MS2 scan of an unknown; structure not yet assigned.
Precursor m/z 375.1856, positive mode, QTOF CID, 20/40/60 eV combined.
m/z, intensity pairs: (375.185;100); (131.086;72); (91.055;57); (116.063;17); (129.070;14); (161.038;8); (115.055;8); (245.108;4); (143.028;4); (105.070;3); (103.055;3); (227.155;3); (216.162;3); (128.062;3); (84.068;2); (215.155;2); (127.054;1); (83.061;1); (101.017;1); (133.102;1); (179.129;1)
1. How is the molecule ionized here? [M+H]+
2. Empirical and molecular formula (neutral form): C19H26N4O2S
3. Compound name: 1-[(2-cyclopropylphenyl)methyl]-4-[(1,2-dimethyl-1H-imidazol-4-yl)sulfonyl]piperazine
4. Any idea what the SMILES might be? c1cccc(CN2CCN(S(=O)(=O)c3cn(C)c(C)n3)CC2)c1C1CC1
